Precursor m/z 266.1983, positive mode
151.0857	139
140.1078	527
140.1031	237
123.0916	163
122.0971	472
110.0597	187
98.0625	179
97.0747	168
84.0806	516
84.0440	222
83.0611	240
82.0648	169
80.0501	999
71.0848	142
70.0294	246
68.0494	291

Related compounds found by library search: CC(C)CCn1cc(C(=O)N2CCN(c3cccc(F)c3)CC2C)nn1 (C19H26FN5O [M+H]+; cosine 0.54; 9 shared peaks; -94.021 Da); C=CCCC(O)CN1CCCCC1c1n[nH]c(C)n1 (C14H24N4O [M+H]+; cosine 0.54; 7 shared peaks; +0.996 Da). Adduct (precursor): [M+H]+. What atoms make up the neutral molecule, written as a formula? C13H23N5O. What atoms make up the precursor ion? C13H24N5O+. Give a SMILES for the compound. C1CN(C(=O)c2cn(CCC(C)C)nn2)CC(C)N1. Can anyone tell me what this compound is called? 3-methyl-1-[1-(3-methylbutyl)-1H-1,2,3-triazole-4-carbonyl]piperazine. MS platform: Bruker timsTOF Pro 2. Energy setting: 40 eV. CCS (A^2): 174.2.
